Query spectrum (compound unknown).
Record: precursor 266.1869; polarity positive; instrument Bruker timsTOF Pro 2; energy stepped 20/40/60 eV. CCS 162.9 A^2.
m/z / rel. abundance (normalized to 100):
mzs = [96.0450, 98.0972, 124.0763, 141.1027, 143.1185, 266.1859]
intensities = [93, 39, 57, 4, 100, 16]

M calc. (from [M+H]+): 266.1869 - 1.0073 = 265.1796 Da
Filtering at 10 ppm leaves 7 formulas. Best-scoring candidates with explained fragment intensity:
C7H23N9S -0.3 ppm, 13%
C11H24FN3O3 -2.1 ppm, 47%
C14H23N3O2 +2.2 ppm, 100%
C7H20FN9O +8.1 ppm, 49%
Assigned: C14H23N3O2; ppm error +2.2; rings + double bonds 5.
Assigned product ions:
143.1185 C7H15N2O+, loss of C7H9NO
141.1027 C7H13N2O+, loss of C7H11NO
124.0763 C7H10NO+, loss of C7H14N2O
98.0972 C6H12N+, loss of C8H12N2O2
96.0450 C5H6NO+, loss of C9H18N2O
Give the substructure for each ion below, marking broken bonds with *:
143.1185 *N1CCCCC1(C)C(N)=O
141.1027 *N1CCCCC1(C)C(N)=O
124.0763 *Cc1c(CC)noc1C
98.0972 *N1CCCCC1(*)C
Candidate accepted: CCc1noc(C)c1CN1CCCCC1(C)C(N)=O, C14H23N3O2.
